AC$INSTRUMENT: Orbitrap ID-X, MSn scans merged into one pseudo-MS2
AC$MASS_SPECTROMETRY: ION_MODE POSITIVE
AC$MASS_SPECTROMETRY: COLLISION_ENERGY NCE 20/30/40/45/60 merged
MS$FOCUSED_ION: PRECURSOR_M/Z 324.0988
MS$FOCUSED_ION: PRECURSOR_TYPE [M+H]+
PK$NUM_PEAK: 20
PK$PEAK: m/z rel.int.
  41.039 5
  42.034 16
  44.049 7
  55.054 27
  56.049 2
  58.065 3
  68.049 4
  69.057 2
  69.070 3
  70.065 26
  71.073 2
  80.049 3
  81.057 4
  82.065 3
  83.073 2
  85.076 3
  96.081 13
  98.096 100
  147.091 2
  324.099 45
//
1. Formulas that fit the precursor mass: C12H16F3N3O2S (0.0 ppm), C14H20ClF2NOS (-2.2 ppm), C15H18NO5P (-2.3 ppm), C17H13N3O4 (+2.8 ppm), C7H20ClFN5O4P (-3.2 ppm); 29 CHNOPSFCl formulas within 5 ppm
2. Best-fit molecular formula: C12H16F3N3O2S
3. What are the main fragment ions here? 98.096 C6H12N+, 96.081 C6H10N+, 70.065 C4H8N+, 55.054 C4H7+, 42.034 C2H4N+
4. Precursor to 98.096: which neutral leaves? C6H5F3N2O2S
5. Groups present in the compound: tertiary amine; sulfonamide; pyridine; piperidine; trifluoromethyl
6. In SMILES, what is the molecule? CN1CCC(NS(=O)(=O)c2cccnc2C(F)(F)F)CC1
